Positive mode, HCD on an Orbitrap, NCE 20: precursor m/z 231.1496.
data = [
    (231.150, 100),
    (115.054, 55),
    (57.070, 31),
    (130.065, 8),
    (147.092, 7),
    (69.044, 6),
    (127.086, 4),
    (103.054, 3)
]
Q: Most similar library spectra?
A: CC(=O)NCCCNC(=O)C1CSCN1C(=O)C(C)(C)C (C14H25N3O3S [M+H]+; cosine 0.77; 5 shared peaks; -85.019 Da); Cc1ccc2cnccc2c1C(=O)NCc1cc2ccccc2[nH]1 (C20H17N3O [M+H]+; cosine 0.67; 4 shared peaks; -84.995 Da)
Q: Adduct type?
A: [M+H]+
Q: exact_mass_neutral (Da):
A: 230.1419
Q: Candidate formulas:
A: C14H18N2O (+1.8 ppm), C11H19FN2O2 (-3.2 ppm)
Q: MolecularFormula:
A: C14H18N2O
Q: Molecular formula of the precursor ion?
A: C14H19N2O+
Q: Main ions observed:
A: 147.092 C9H11N2+, 130.065 C9H8N+, 115.054 C9H7+, 69.044 C3H5N2+, 57.070 C4H9+
Q: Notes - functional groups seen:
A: amide; benzene ring
Q: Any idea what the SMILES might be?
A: CC(C)(C)C(=O)N1N=CCC1c1ccccc1
